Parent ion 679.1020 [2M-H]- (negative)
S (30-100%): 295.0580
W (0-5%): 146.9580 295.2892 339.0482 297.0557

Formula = C14H16N2O4S2
Precursor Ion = C28H31N4O8S4-
Smiles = c1sc(C(=O)O)cc1S(=O)(=O)N(Cc1cccnc1)C(C)C
Instrument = Bruker timsTOF Pro 2
Collision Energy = 40 eV
Ccs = 258.9
